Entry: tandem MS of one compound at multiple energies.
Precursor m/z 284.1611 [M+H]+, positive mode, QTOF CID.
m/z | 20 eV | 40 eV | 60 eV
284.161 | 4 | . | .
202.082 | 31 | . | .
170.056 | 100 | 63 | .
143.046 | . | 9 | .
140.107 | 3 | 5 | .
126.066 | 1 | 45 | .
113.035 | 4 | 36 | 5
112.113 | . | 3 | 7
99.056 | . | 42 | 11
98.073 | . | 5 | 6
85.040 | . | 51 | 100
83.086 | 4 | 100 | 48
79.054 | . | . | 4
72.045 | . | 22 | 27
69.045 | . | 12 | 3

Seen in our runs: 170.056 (C6H8N3O3+) tops the low-energy scan, 85.040 (C3H5N2O+) tops the high-energy scan.
Question: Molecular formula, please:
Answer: C13H21N3O4
Question: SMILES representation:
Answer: C(C(=O)N(C)C1CCCCC1)n1nc(COC)oc1=O
